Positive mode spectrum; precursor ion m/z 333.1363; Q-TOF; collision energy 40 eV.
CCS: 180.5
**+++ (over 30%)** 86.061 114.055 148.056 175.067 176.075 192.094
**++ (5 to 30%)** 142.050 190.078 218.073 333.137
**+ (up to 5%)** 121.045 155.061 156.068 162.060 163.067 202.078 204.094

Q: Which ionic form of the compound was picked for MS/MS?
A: [M+H]+
Q: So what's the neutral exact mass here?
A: 332.1285
Q: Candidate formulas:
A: C13H26F2O3S2 (-0.4 ppm), C9H23ClFN6O2P (-0.7 ppm), C16H17FN4O3 (+1.7 ppm), C10H19F3N4O5 (-5.2 ppm), C9H22F2N6OS2 (+7.7 ppm); 66 CHNOPSFCl formulas within 10 ppm
Q: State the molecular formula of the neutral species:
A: C16H17FN4O3
Q: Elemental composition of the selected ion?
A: C16H18FN4O3+
Q: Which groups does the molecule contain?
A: amide, lactam, benzene ring, morpholine, imidazole, aryl fluoride
Q: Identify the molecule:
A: N-{[3-fluoro-4-(1H-imidazol-1-yl)phenyl]methyl}-2-(3-oxomorpholin-4-yl)acetamide
Q: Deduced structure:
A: C1OCCN(CC(=O)NCc2ccc(-n3ccnc3)c(F)c2)C1=O
